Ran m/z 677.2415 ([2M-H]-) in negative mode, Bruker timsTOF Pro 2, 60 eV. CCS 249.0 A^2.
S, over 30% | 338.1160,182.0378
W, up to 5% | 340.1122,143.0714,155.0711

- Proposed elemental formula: C17H22ClNO4
- Assigned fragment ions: 338.1160 C17H21ClNO4-; 182.0378 C9H9ClNO-
- Which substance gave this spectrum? 3-[(2-chloro-4,5-dimethylphenyl)formamido]-2-(oxan-4-yl)propanoic acid
- Candidate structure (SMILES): C(CNC(=O)c1cc(C)c(C)cc1Cl)(C(=O)O)C1CCOCC1
